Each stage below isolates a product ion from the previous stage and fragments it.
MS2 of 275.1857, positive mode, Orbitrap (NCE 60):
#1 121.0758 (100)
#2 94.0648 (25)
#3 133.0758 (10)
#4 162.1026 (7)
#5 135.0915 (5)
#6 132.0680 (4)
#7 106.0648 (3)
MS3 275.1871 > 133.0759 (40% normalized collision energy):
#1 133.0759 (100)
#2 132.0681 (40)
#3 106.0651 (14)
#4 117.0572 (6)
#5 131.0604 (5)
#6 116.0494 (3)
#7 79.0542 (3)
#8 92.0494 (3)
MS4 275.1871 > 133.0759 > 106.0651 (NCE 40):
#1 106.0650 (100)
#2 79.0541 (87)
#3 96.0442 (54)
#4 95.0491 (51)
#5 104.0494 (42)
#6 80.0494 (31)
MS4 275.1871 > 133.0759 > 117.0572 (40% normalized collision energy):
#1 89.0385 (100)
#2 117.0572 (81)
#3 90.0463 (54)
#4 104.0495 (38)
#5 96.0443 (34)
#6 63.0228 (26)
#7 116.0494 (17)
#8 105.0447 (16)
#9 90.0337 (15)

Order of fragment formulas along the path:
C15H23N4O+ -(C7H14N2O)-> C8H9N2+ -(CHN)-> C7H8N+
C15H23N4O+ -(C7H14N2O)-> C8H9N2+ -(H2N)-> C8H7N+
ADDUCT	[M+H]+
FORMULA	C15H22N4O
SMILES	Nc1ccnc2c1CN(CC(=O)NCC1CCC1)CC2
